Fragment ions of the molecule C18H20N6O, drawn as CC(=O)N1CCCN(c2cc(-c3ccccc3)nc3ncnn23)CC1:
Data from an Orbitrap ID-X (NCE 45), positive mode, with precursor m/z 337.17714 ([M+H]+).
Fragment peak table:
# mass	RA	ion
126.09122	1.00	C7H12NO+
238.10872	0.91	C13H12N5+
84.08067	0.65	C5H10N+
56.04944	0.55	C3H6N+
295.16672	0.53	C16H19N6+
337.17706	0.46	C18H21N6O+
252.12433	0.23	C14H14N5+
250.10867	0.13	C14H12N5+
98.05995	0.09	C5H8NO+
224.09302	0.08	C12H10N5+
85.07591	0.06	C4H9N2+
212.09334	0.06	C11H10N5+
58.06510	0.05	C3H8N+
211.12285	0.05
267.13528	0.03	C14H15N6+
